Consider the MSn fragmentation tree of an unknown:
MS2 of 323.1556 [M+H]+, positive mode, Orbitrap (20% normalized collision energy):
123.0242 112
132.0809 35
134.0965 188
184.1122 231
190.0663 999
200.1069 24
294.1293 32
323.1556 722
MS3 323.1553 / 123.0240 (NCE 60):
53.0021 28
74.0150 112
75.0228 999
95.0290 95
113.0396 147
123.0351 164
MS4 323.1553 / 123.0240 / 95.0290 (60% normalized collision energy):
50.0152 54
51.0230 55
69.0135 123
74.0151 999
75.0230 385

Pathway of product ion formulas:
C20H20FN2O+, minus C13H16N2 gives C7H4FO+, minus CO gives C6H4F+
Question: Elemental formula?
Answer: C20H19FN2O
Question: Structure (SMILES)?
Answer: C(=O)(NCC#CCN1CCc2ccccc2C1)c1cccc(F)c1
